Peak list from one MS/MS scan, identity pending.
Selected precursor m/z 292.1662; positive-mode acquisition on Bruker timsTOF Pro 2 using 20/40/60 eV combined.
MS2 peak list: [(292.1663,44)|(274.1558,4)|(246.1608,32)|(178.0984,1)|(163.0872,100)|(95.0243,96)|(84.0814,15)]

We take [M+H]+, so the intact neutral weighs 292.1662 - 1.0073 = 291.1589 Da.
Formula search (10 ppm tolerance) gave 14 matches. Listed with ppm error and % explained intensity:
C8H21N9OS -0.2 ppm, 45%
C15H21N3O3 +2.2 ppm, 100%
C9H22N7O2P +5.7 ppm, 45%
C8H18FN9O2 +7.5 ppm, 85%
Fragments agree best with C15H21N3O3, which has 7 rings plus double bonds and a +2.2 ppm error.
Identify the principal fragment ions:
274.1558 C15H20N3O2+, loss of water (H2O)
246.1608 C14H20N3O+, loss of formic acid (or H2O + CO) (CH2O2)
163.0872 C9H11N2O+, loss of C6H11NO2
95.0243 C4H3N2O+, loss of C11H19NO2
84.0814 C5H10N+, loss of C10H12N2O3; tetrahydropyridinium (piperidine type)
Structural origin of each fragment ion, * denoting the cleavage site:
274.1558 *C(=O)C1CCCCN1C(=O)c1ccn(C2CCCC2)n1
246.1608 *C1CCCCN1C(=O)c1ccn(C2CCCC2)n1
163.0872 *C(=O)c1ccn(C2CCCC2)n1
95.0243 *C(=O)c1ccn(*)n1
Identified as O=C(O)C1CCCCN1C(=O)c1ccn(C2CCCC2)n1 (molecular formula C15H21N3O3).
